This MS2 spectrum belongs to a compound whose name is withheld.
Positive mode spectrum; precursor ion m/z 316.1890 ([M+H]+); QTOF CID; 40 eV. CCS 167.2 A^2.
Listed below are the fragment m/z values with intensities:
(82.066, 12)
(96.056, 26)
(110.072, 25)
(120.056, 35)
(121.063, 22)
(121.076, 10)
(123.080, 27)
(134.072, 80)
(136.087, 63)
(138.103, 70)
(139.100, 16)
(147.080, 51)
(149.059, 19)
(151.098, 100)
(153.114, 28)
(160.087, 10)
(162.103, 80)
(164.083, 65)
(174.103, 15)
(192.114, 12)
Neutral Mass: 315.1808
Formula: C15H21N7O
Smiles: Cc1nnc2n1CC(C(=O)Nc1cccnc1N(C)C)N(C)C2
